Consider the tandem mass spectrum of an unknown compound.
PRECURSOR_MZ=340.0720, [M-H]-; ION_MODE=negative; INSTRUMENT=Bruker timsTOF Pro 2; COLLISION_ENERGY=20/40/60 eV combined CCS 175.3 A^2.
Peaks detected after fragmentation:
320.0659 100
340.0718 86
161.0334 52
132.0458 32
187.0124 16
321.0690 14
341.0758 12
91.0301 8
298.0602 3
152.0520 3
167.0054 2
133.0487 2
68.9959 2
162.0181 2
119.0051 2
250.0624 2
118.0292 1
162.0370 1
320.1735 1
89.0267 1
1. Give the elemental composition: C15H11F4N3O2
2. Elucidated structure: FC(F)(F)c1cccc(NC(=O)c2ccc(F)c(NC(C)=O)c2)n1
3. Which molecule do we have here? 3-acetamido-4-fluoro-N-[6-(trifluoromethyl)pyridin-2-yl]benzamide
